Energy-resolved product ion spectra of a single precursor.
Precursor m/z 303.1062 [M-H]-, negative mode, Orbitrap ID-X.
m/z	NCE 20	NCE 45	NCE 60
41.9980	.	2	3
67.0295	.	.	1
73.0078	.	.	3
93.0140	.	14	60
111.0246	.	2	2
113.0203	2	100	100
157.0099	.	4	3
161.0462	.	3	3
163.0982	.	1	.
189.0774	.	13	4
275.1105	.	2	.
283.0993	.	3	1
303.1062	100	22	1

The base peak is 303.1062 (C15H13F2N4O-) when the collision energy is low and 113.0203 (C6H3F2-) when it is high.
Fragments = 189.0774 C9H9N4O-, 113.0203 C6H3F2-, 93.0140 C6H2F-
Formula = C15H14F2N4O
Smiles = N(C(=O)c1cc(F)cc(F)c1)c1cnc(N2CCCC2)nc1
Name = 3,5-DIFLUORO-N-[2-(PYRROLIDIN-1-YL)PYRIMIDIN-5-YL]BENZAMIDE
